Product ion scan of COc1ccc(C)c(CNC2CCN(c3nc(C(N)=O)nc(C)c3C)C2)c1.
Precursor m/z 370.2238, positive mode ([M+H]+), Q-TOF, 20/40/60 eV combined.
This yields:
strong (>30%): 370.2238 [C20H28N5O2+] 135.0814 [C9H11O+]
medium (5-30%): 234.1358 [C11H16N5O+] 91.0549 [C7H7+]
weak (<5%): 236.1512 [C11H18N5O+] 219.1246 [C11H15N4O+] 174.1033 [C10H12N3+] 105.0706 [C8H9+] 103.0549 [C8H7+] 79.0549 [C6H7+] 77.0390 [C6H5+]
CCS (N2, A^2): 190.6
